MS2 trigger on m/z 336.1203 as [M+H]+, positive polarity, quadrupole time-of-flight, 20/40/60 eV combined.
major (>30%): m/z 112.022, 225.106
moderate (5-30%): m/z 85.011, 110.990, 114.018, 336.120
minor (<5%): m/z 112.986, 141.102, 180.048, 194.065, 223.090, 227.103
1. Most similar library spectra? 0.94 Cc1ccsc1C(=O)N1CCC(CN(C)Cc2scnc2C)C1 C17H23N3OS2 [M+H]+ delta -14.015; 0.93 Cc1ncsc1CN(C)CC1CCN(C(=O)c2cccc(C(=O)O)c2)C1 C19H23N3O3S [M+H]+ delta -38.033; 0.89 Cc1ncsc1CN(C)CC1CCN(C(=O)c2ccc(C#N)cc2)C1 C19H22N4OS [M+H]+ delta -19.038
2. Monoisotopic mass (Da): 335.1126
3. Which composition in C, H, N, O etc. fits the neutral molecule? C16H21N3OS2
4. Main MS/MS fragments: 225.106 C11H17N2OS+; 112.022 C5H6NS+; 110.990 C5H3OS+; 85.011 C4H5S+
5. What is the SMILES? Cc1ncsc1CN(C)CC1CCN(C(=O)c2cccs2)C1
